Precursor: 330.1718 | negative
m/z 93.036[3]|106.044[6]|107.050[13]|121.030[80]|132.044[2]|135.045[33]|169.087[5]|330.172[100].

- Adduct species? [M-H]-
- Monoisotopic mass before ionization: 331.1784
- Elemental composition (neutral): C19H25NO4
- Parent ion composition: C19H24NO4-
- Resolved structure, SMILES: O=C(N1CCOC(c2cccc(O)c2)C1)C1(C2CC2)CCOCC1
- MS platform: Bruker timsTOF Pro 2
- Which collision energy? 40 eV
- CCS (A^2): 186.7
